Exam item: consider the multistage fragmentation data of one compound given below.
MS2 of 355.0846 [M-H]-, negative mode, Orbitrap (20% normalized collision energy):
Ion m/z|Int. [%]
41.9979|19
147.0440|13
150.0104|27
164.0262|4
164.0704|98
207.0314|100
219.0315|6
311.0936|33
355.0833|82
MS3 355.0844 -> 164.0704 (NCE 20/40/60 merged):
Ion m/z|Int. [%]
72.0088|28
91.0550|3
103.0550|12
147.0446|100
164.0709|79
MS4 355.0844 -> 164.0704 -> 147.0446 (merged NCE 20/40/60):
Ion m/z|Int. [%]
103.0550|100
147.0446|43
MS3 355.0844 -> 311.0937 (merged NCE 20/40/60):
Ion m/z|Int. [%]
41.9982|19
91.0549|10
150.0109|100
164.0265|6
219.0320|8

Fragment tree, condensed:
C19H16ClN2O3- -(CO2)-> C18H16ClN2O-
Anyone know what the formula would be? C19H17ClN2O3
Write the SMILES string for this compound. O=C(Cn1ccc2ccc(Cl)cc21)NC(Cc1ccccc1)C(=O)O
